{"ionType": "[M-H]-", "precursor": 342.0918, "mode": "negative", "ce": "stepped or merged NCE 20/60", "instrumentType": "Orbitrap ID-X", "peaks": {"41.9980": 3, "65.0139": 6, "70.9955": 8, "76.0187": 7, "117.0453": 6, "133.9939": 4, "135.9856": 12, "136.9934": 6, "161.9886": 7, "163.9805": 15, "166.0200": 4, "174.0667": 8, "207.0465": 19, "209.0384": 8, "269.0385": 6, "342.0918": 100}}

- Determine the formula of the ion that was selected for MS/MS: C17H16N3O3S-
- The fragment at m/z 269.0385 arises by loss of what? C3H7NO
- Which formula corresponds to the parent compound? C17H17N3O3S
- Rings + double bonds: 11
- What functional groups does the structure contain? amide; benzene ring; thiophene; pyrimidine
- Any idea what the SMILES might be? Cc1c(C(=O)N(C)C)sc2[nH]c(=O)n(Cc3ccccc3)c(=O)c12
